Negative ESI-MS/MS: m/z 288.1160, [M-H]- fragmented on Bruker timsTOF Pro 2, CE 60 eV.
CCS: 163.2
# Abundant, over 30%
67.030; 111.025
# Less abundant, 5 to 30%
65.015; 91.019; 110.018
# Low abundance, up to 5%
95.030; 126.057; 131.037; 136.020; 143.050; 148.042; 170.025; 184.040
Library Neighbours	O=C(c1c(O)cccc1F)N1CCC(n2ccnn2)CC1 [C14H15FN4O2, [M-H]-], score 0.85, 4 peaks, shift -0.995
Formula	C15H16FN3O2
Fragments	136.020 C7H3FNO-; 111.025 C6H4FO-; 91.019 C6H3O-; 67.030 C3H3N2-; 65.015 C3HN2-
Smiles	C1C(n2cccn2)CCCN1C(=O)c1c(O)cccc1F
